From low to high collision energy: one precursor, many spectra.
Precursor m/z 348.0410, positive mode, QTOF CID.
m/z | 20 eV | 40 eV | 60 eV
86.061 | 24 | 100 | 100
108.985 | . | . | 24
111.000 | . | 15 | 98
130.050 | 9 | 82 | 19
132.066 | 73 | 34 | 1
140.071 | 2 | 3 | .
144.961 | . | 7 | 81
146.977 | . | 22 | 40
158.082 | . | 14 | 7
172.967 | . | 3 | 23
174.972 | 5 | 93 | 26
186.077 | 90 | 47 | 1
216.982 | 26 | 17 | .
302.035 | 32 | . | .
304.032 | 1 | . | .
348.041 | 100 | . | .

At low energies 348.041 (C14H16Cl2NO5+) dominates the spectrum; 86.061 (C4H8NO+) does so at high energies.
1. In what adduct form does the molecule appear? [M+H]+
2. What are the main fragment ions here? 302.035 C13H14Cl2NO3+; 216.982 C9H7Cl2O2+; 186.077 C8H12NO4+; 174.972 C7H5Cl2O+; 158.082 C7H12NO3+; 146.977 C6H5Cl2+; 144.961 C6H3Cl2+; 132.066 C5H10NO3+
3. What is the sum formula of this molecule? C14H15Cl2NO5
4. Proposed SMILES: C1C(C(=O)O)OCCN1C(=O)CCOc1cccc(Cl)c1Cl
